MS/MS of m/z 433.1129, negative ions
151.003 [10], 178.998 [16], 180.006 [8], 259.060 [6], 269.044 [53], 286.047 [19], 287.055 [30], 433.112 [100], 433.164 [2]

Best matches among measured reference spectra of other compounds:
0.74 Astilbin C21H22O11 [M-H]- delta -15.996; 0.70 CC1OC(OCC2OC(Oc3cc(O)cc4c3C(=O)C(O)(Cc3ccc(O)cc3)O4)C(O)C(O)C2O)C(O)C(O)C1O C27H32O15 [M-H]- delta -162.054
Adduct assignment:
[M-H]-
Formula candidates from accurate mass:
C10H15F5N10O4 (+0.9 ppm), C21H21F2N2O4P (-1.2 ppm), C15H20F6N4O2S (-2.2 ppm), C14H23Cl2F3N6O2 (-2.3 ppm), C21H22O10 (-2.6 ppm); 140 CHNOPSFCl formulas within 5 ppm
What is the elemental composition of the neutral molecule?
C21H22O10
MS2 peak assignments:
287.055 C15H11O6-; 286.047 C15H10O6-; 269.044 C15H9O5-
In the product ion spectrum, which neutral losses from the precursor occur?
C6H10O4 (an anhydro-deoxyhexose) to 287.055
Which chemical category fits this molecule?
Flavonoids / Flavonoid glycosides
Which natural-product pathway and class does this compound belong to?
Shikimates and Phenylpropanoids / Flavonoids / Dihydroflavonols
Give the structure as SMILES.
CC1OC(OC2C(=O)c3c(O)cc(O)cc3OC2c2ccc(O)cc2)C(O)C(O)C1O
Putative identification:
Engeletin
It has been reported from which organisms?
Vitis vinifera, Smilax glabra, among others
MS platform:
Orbitrap ID-X
Collision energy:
NCE 20%
